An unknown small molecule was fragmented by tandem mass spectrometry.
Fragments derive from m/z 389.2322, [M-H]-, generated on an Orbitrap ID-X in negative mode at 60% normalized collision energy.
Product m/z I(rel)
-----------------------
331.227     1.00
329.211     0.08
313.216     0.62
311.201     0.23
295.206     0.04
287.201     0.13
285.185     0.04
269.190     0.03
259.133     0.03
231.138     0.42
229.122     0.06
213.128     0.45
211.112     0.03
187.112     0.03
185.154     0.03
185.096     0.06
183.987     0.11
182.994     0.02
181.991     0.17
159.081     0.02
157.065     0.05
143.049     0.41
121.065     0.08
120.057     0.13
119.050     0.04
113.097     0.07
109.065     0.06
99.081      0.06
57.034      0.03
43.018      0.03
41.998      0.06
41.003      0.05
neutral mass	390.2406
fragments	331.227 C21H31O3-, 313.216 C21H29O2-, 311.201 C21H27O2-, 287.201 C19H27O2-, 231.138 C15H19O2-, 213.128 C15H17O-, 143.049 C10H7O-, 120.057 C8H8O-
formula	C23H34O5
class	Benzene and substituted derivatives / Phenoxyacetic acid derivatives
groups	carboxylic acid, alcohol, benzene ring
name	Treprostinil
smiles	CCCCCC(O)CCC1C(O)CC2Cc3c(cccc3OCC(=O)O)CC21
